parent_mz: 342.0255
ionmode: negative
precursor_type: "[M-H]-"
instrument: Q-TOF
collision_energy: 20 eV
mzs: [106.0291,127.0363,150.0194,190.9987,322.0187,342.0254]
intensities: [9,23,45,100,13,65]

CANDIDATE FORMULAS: C14H11F2NO5S (+0.5 ppm), C11H12F3NO6S (-2.8 ppm), C8H15FN5O3PS2 (-3.0 ppm), C11H9F4NO7 (+3.7 ppm), C9H11F6NO4S (+4.3 ppm); 105 CHNOPSFCl formulas within 10 ppm
FORMULA: C14H11F2NO5S
SMILES: Cc1cc(S(=O)(=O)Nc2ccc(C(=O)O)cc2O)c(F)cc1F
